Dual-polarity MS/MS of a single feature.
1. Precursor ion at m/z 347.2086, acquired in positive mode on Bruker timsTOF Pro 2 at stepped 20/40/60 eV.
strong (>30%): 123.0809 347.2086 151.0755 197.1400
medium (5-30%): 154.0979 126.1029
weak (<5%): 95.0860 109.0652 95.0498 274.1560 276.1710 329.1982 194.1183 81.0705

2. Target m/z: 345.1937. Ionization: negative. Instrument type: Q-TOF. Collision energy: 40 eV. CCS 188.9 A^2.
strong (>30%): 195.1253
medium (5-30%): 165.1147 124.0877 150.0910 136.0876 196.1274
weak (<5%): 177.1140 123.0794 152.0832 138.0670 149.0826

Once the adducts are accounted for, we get 346.2013 from 347.2086 as [M+H]+; 346.2010 from 345.1937 as [M-H]-.
FORMULA: C18H26N4O3
FRAGMENTS: from the [M+H]+ precursor, 197.1400 C9H17N4O+, 154.0979 C7H12N3O+, 151.0755 C9H11O2+, 126.1029 C6H12N3+, 123.0809 C8H11O+
SMILES: Cc1cc(C(C)C(=O)N2CCOC(c3nc(C(C)C)n[nH]3)C2)c(C)o1
